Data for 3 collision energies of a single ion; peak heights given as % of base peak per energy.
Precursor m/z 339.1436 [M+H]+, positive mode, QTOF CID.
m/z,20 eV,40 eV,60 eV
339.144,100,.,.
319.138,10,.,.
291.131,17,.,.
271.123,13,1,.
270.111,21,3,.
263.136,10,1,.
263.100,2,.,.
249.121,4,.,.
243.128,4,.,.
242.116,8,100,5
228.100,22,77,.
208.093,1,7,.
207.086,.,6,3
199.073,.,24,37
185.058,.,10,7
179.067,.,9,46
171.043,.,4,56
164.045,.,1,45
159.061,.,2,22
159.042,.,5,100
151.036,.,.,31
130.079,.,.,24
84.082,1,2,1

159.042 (C8H6F3+) becomes the base peak at high energy, while 339.144 (C16H18F3N4O+) holds that role at low energy.
Top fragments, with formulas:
319.138 C16H17F2N4O+; 270.111 C14H15F3NO+; 242.116 C13H15F3N+; 228.100 C12H13F3N+; 199.073 C11H10F3+; 185.058 C10H8F3+; 171.043 C9H6F3+; 159.061 C11H8F+
Candidate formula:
C16H17F3N4O
Propose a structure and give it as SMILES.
c1cc(C(F)(F)F)ccc1C1CCN(C(=O)Cn2ccnn2)CC1
